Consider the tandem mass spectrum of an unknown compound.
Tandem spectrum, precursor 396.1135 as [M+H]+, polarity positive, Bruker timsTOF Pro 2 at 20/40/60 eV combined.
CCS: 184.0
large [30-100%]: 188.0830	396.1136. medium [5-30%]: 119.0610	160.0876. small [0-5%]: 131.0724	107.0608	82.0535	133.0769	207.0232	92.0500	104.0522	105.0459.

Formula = C19H17N5O3S
Smiles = O(c1ccc(NS(=O)(=O)c2cnn(-c3ccccc3)c2)cc1)c1cc(C)[nH]n1
